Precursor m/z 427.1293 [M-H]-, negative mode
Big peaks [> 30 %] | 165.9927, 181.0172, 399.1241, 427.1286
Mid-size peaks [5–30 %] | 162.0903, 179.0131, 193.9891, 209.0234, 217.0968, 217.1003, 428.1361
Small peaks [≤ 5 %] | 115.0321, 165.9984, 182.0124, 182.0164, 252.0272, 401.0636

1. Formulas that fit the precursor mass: C20H21ClN6O3 (+0.5 ppm), C12H27F2N2O10P (-1.3 ppm), C17H31Cl2N2O4P (-7.6 ppm); 233 CHNOPSFCl formulas within 10 ppm
2. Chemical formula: C20H21ClN6O3
3. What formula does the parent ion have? C20H20ClN6O3-
4. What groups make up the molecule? amide; methoxy; benzene ring; aryl chloride
5. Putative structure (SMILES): O=C(Nc1ccc(CNC(=O)c2cc(Cl)c(-n3cnnn3)cc2OC)cc1)C(C)C
6. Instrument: Bruker timsTOF Pro 2
7. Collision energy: 20 eV
8. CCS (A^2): 210.8
